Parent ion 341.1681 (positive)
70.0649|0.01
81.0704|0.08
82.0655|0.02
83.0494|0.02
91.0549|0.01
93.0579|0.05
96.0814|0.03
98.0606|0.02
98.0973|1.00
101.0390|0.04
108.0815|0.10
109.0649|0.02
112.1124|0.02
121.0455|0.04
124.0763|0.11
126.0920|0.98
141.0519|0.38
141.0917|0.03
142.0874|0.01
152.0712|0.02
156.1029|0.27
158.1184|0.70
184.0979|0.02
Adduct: [M+H]+
Formula: C17H22F2N2O3
Smiles: COC(=O)C1CCN(C(=O)NC(C)c2cccc(F)c2F)CC1C
Instrument: Bruker timsTOF Pro 2
Collision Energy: 40 eV
Ccs: 176.4
